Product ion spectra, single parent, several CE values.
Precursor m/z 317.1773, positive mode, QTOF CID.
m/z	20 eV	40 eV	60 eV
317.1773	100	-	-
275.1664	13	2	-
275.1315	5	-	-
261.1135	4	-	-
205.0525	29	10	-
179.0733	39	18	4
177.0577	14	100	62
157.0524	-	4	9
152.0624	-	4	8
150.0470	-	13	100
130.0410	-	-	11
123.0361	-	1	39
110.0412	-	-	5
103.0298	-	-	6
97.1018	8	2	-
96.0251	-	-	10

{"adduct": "[M+H-H2O]+", "fragments": "275.1664 C15H20FN4+; 205.0525 C9H6FN4O+; 179.0733 C8H8FN4+; 177.0577 C8H6FN4+", "formula": "C17H23FN4O2", "smiles": "CCCC(O)(CCC)CC(=O)Nc1ccc(-c2nc[nH]n2)cc1F"}
